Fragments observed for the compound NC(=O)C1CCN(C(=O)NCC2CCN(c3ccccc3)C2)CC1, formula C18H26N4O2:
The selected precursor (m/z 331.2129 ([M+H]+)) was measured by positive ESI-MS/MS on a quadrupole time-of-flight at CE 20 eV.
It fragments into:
strong (>30%): 129.1028 [C6H13N2O+] 203.1186 [C12H15N2O+]
medium (5-30%): 112.0759 [C6H10NO+] 331.2126 [C18H27N4O2+]
Collision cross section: 175.6
